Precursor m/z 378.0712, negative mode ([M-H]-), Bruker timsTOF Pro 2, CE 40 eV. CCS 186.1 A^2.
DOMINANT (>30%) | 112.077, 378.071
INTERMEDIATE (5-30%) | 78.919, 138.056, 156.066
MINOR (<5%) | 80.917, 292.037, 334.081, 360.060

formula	C18H22BrNO3
groups	carboxylic acid; amide; benzene ring; aryl bromide
smiles	O=C(O)C1CCC(C(=O)NC2CCCCc3cc(Br)ccc32)C1
